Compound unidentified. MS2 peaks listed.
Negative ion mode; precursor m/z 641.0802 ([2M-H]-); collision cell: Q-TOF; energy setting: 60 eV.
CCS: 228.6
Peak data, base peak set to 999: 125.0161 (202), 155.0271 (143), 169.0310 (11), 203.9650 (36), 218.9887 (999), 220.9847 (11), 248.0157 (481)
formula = C12H16ClNO5S
smiles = COc1cc(C)c(S(=O)(=O)N(C)C(C)C(=O)O)cc1Cl
name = 2-(N-methyl-5-chloro-4-methoxy-2-methylbenzenesulfonamido)propanoic acid
